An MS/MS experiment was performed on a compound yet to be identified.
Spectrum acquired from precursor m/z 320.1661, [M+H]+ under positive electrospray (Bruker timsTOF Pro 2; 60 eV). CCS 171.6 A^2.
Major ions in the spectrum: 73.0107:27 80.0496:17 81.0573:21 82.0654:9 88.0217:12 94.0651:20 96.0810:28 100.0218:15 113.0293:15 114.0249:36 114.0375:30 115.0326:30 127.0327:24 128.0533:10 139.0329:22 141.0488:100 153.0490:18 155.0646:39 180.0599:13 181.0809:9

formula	C14H21N7S
smiles	Cc1csc(N2CCN(Cc3nnnn3C3CC3)CC2C)n1
